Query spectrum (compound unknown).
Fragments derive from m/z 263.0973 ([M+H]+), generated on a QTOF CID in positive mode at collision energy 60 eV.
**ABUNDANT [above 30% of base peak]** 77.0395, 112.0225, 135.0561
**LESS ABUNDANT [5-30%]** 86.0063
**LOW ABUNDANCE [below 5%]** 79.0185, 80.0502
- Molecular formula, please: C12H14N4OS
- Translate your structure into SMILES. CC(NC(=O)c1cc(C2CC2)[nH]n1)c1nccs1
